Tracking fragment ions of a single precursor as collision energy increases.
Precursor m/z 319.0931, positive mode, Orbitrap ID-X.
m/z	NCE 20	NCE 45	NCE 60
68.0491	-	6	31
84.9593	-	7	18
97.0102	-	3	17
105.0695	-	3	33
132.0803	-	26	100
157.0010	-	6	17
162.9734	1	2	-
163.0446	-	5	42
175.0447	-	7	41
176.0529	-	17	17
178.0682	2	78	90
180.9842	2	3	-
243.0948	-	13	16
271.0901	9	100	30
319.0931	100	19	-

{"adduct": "[M+H]+", "fragments": "271.0901 C15H15N2OS+, 243.0948 C14H15N2S+, 105.0695 C8H9+", "formula": "C16H18N2OS2", "smiles": "CSc1nc2c(c(=O)n1-c1cc(C)cc(C)c1)SC(C)C2"}
